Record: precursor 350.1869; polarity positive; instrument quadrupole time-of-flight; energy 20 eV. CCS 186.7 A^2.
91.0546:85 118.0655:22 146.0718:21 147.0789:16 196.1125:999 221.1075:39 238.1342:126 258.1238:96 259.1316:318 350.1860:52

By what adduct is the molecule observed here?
[M+H]+
Which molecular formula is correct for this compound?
C21H23N3O2
Parent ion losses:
C7H8 (toluene) to 258.1238
Molecule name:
2-benzyl-N-{[5-(oxan-4-yl)-1,2,4-oxadiazol-3-yl]methyl}aniline
Top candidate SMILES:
c1ccc(Cc2ccccc2NCc2noc(C3CCOCC3)n2)cc1
